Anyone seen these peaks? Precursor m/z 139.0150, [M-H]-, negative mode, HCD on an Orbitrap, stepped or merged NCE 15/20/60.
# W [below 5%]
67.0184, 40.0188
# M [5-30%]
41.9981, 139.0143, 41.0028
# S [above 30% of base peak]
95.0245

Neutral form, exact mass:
140.0222
Molecular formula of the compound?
C5H4N2O3
Determine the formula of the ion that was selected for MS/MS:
C5H3N2O3-
Which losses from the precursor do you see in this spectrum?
CO2 (carbon dioxide) to 95.0245
Connectivity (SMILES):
O=C(O)c1ccc(=O)[nH]n1
